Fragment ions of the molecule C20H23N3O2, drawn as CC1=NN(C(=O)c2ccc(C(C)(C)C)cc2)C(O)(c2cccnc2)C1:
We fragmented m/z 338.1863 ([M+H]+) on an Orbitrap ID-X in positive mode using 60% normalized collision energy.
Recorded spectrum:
161.0957:100[C11H13O+] 146.0723:15 106.0284:8[C6H4NO+] 105.0695:8 91.0539:6 78.0335:4[C5H4N+] 122.0596:4[C7H8NO+] 118.0774:3[C9H10+]
